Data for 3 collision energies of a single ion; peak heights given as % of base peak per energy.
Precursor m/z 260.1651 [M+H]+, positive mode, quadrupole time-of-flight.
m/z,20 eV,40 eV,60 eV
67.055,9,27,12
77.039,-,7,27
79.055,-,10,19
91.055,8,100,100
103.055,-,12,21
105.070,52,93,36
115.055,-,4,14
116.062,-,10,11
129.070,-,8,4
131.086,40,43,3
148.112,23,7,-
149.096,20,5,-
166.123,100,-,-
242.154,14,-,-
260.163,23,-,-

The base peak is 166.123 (C10H16NO+) when the collision energy is low and 91.055 (C7H7+) when it is high.
- Major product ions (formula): 242.154 C16H20NO+; 166.123 C10H16NO+; 149.096 C10H13O+; 148.112 C10H14N+; 131.086 C10H11+; 116.062 C9H8+; 115.055 C9H7+; 105.070 C8H9+
- Identify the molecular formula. C16H21NO2
- Proposed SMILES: CC(c1ccccc1)C(CO)NC(=O)C1CC=CC1
